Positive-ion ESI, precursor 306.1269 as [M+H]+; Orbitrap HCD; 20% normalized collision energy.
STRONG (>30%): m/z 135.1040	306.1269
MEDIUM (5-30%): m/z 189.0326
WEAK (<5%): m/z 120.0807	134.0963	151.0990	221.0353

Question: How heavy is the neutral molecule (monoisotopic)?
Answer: 305.1198
Question: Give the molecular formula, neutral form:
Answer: C15H19N3O2S
Question: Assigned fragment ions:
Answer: 135.1040 C9H13N+
Question: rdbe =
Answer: 8
Question: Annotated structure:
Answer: CCc1cccc(C)c1NS(=O)(=O)c1cnc2n1CCC2
